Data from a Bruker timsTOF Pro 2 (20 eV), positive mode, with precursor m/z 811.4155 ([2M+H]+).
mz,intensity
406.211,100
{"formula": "C22H26F3N3O"}
